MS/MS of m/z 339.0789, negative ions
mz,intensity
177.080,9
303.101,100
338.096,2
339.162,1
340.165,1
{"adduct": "[M+Cl]-", "neutral_mass": "304.1091", "formula": "C15H17ClN4O", "rdbe": "9", "smiles": "O=C(Cc1ccc(Cl)cc1)Nc1cn[nH]c1C1CCNC1", "instrument": "Bruker timsTOF Pro 2", "collision_energy": "20 eV", "ccs": "180.9"}
